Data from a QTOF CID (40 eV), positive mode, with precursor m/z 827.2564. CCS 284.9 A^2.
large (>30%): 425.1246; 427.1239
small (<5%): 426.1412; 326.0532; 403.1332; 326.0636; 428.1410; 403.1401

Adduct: [2M+Na]+
Formula: C21H23ClN2O4
